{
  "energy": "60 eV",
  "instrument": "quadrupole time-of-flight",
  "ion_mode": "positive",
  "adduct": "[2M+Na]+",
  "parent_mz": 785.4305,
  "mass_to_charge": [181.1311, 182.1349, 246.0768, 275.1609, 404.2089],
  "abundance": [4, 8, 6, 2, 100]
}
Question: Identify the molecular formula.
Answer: C18H31N5O2S
Question: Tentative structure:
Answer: CC(O)CN1CCN(C(=O)NCCc2csc(N3CCCC3)n2)CC1C
Question: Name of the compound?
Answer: 4-(2-hydroxypropyl)-3-methyl-N-{2-[2-(pyrrolidin-1-yl)-1,3-thiazol-4-yl]ethyl}piperazine-1-carboxamide
